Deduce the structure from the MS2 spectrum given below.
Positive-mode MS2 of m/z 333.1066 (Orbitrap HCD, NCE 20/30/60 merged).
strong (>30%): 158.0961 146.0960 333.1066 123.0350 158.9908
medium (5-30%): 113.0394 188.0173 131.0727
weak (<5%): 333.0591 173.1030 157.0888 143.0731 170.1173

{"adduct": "[M+H]+", "formula": "C17H17FN2O2S", "groups": "sulfonamide, benzene ring, indole, aryl fluoride", "smiles": "Cc1cc2cc(CNS(=O)(=O)c3ccc(F)cc3)ccc2n1C"}
